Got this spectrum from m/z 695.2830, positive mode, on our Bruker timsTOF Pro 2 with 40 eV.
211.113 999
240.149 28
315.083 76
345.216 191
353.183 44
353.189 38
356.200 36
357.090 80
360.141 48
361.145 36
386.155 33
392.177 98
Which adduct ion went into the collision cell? [2M+Na]+. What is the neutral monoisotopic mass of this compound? 336.1474. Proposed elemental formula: C20H20N2O3. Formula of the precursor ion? C40H40N4NaO6+. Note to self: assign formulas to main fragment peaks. 211.113 C15H15O+. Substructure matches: amide, benzene ring. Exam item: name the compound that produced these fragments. N-[(4-ethoxyphenyl)(phenyl)methyl]-4-methyl-1,3-oxazole-5-carboxamide. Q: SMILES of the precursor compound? CCOc1ccc(C(NC(=O)c2ocnc2C)c2ccccc2)cc1.
